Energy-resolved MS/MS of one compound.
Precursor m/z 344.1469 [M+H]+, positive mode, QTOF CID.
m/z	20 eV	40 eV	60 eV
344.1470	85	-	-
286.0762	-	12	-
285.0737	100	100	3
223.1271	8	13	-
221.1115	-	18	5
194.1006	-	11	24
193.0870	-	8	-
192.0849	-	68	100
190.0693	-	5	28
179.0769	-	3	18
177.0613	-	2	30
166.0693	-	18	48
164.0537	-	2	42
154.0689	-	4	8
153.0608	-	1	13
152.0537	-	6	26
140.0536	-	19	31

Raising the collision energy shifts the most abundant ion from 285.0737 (C12H17N2O2S2+) to 192.0849 (C11H14NS+).
Q: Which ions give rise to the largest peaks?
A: 285.0737 C12H17N2O2S2+, 223.1271 C12H19N2S+, 221.1115 C12H17N2S+, 194.1006 C11H16NS+, 192.0849 C11H14NS+, 190.0693 C11H12NS+, 179.0769 C10H13NS+, 177.0613 C10H11NS+
Q: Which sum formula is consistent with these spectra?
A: C15H25N3O2S2
Q: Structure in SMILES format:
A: CC(C)NS(=O)(=O)N1CCCC(c2nc3c(s2)CCCC3)C1
